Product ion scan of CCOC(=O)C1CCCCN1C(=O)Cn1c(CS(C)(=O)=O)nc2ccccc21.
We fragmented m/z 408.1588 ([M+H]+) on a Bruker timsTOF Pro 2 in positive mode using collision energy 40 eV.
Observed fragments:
(96.082 11) C6H10N+|(131.061 9) C8H7N2+|(133.077 5) C8H9N2+
(140.071 7) C7H10NO2+|(142.124 3) C8H16NO+|(145.077 12) C9H9N2+
(146.085 100) C9H10N2+|(156.103 20) C8H14NO2+|(169.111 11) C9H15NO2+
(170.118 13) C9H16NO2+|(173.072 2) C10H9N2O+|(256.145 8) C15H18N3O+
(334.123 3) C16H20N3O3S+|(408.160 3) C19H26N3O5S+
Ion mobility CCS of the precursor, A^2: 195.1
